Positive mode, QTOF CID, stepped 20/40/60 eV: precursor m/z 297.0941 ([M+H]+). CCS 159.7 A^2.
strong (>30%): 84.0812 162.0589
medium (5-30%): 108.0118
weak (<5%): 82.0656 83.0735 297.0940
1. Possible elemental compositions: C10H20N2O4S2 (+1.3 ppm), C6H16F3N4O4P (+2.4 ppm), C13H19F3S2 (-4.1 ppm), C15H17FO3S (-4.8 ppm); 46 CHNOPSFCl formulas within 10 ppm
2. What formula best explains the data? C10H20N2O4S2
3. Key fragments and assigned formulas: 162.0589 C6H12NO2S+, 108.0118 C2H6NO2S+, 84.0812 C5H10N+
4. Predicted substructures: sulfonamide; piperidine
5. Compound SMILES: CC1(S(=O)(=O)NC2CCCN(S(C)(=O)=O)C2)CC1
